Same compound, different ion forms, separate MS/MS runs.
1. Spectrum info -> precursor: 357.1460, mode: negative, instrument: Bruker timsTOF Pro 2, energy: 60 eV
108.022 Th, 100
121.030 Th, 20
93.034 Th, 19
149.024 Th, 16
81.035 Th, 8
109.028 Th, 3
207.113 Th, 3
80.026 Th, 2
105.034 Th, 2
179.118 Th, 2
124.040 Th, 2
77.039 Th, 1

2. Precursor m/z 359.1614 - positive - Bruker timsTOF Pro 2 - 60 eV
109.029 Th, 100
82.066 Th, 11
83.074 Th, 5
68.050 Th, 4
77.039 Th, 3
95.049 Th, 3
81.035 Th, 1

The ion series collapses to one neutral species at 358.1533 from 357.1460 as [M-H]-; 358.1541 from 359.1614 as [M+H]+.
Suggest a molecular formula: C19H22N2O5
Peak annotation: from the [M+H]+ precursor, 109.029 C6H5O2+, 83.074 C5H9N+, 82.066 C5H8N+, 77.039 C6H5+, 68.050 C4H6N+
Elucidated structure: o1ccc(C(=O)NC2CCN(C(=O)COc3ccccc3O)CC2)c1C
